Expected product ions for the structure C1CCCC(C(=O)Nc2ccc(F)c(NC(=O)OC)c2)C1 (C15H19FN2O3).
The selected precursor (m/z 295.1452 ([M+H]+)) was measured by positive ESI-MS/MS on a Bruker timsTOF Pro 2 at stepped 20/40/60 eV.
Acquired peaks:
83.0859, 38% = C6H11+; 98.0403, 11%; 105.0450, 3% = C6H5N2+; 110.0402, 6% = C6H5FN+; 111.0476, 5% = C6H6FN+; 125.0512, 10% = C6H6FN2+; 153.0463, 40% = C7H6FN2O+; 185.0726, 15% = C8H10FN2O2+; 263.1198, 100% = C14H16FN2O2+; 295.1459, 84% = C15H20FN2O3+
